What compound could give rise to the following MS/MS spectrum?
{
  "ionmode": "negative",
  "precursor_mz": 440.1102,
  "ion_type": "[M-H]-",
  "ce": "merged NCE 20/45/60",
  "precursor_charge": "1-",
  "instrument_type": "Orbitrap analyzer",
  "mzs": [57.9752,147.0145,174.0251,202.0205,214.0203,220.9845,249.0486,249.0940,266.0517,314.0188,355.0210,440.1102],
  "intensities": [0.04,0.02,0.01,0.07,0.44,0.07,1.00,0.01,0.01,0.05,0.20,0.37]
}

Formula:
C22H23N3O3S2
Best-matching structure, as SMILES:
O=C(CSc1nc(-c2ccccc2)[nH]c1S(=O)(=O)c1ccccc1)N1CCCCC1
